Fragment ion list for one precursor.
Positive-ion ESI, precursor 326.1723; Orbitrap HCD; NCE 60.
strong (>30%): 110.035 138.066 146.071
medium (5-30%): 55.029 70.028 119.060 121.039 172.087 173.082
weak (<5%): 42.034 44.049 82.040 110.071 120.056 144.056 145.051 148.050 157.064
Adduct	[M+H]+
Formula	C16H19N7O
Smiles	CCn1cc(NC(=O)N2CCN(c3ccc(C#N)cn3)CC2)cn1
Name	4-(5-cyanopyridin-2-yl)-N-(1-ethyl-1H-pyrazol-4-yl)piperazine-1-carboxamide
